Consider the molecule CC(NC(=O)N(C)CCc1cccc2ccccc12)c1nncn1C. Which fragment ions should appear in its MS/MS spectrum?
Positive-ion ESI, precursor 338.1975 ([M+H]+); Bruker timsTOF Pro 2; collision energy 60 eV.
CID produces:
Peak  mass  Abund  Ion
1  155.0861  48.9  C12H11+
2  154.0779  15.7  C12H10+
3  153.0718  27.7  C12H9+
4  152.0633  2.1  C12H8+
5  129.0706  7.4  C10H9+
6  128.0627  6.9  C10H8+
7  127.0549  8.3  C10H7+
8  115.0551  4.7
9  110.0722  100.0  C5H8N3+
10  84.0574  7.4  C3H6N3+
11  82.0410  3.4  C3H4N3+
